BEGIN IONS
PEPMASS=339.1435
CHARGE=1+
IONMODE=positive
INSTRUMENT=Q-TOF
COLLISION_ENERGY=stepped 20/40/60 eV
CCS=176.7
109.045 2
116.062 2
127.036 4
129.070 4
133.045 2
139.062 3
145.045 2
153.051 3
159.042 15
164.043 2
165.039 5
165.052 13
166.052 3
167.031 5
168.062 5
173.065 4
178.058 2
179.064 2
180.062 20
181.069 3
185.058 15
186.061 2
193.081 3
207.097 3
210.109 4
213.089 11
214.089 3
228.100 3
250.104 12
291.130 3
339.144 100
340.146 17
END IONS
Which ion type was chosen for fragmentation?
[M+H]+
Best-fit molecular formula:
C16H17F3N4O
SMILES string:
CC1CCN(C(=O)c2cnnn2C)C1c1ccc(C(F)(F)F)cc1
Compound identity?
1-methyl-5-{3-methyl-2-[4-(trifluoromethyl)phenyl]pyrrolidine-1-carbonyl}-1H-1,2,3-triazole
